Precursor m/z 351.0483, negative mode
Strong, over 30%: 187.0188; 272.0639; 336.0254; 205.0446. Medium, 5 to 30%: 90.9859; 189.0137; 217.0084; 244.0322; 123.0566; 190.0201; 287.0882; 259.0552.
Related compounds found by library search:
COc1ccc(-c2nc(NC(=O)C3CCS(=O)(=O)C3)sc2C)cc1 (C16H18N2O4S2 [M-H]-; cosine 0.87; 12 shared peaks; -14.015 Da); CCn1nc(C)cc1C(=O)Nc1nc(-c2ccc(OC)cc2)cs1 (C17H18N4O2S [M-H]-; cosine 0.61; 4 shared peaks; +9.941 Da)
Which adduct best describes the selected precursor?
[M-H]-
Identify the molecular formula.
C15H16N2O4S2
Can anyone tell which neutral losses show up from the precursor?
CH3 (a methyl radical) to 336.0254; O2S (sulfur dioxide) to 287.0882
Unsaturation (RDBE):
9
Top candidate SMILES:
COc1ccc(-c2csc(NC(=O)C3CCS(=O)(=O)C3)n2)cc1
Which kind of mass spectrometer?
Bruker timsTOF Pro 2
Energy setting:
40 eV
CCS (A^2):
188.1
